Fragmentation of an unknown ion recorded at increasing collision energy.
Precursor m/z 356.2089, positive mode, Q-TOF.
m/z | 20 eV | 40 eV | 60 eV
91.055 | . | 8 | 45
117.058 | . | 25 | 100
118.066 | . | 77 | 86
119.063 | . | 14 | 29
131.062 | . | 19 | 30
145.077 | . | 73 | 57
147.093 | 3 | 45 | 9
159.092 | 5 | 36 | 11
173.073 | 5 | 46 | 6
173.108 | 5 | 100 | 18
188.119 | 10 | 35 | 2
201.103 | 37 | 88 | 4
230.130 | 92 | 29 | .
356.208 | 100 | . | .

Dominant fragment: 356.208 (C19H26N5O2+) at low energy, 117.058 (C8H7N+) at high energy.
Adduct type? [M+H]+. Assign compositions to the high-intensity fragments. 230.130 C13H16N3O+, 201.103 C12H13N2O+, 188.119 C11H14N3+, 173.108 C11H13N2+, 173.073 C10H9N2O+, 159.092 C10H11N2+, 147.093 C9H11N2+, 145.077 C9H9N2+. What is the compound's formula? C19H25N5O2. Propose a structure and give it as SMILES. CC(C)Cc1noc(CNC2CC(=O)N(C3CC3)C2c2cccnc2)n1.
